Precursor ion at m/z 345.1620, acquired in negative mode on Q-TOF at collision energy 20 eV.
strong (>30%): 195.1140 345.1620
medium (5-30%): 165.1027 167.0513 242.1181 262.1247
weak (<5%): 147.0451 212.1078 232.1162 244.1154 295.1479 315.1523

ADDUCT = [M-H]-
FRAGMENTS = 262.1247 C15H17FNO2-, 242.1181 C15H16NO2-, 212.1078 C14H14NO-, 195.1140 C10H15N2O2-, 165.1027 C9H13N2O-
FORMULA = C19H23FN2O3
RDBE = 9
GROUPS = amide, benzene ring, pyrrolidine, aryl fluoride
SMILES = O=C(NC1CC1)C1CC2OCCC2N1C(=O)CCc1ccccc1F
